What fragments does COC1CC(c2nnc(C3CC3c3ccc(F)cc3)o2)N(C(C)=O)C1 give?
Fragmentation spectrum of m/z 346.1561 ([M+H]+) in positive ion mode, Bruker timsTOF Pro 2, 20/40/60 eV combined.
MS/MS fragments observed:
ABUNDANT (over 30%):
100.0761 [C5H10NO+] 68.0498 [C4H6N+] 346.1573 [C18H21FN3O3+]
LESS ABUNDANT (5 to 30%):
142.0869 [C7H12NO2+] 205.0779 [C11H10FN2O+]
LOW ABUNDANCE (up to 5%):
304.1455 [C16H19FN3O2+] 133.0449 [C9H6F+] 160.0562
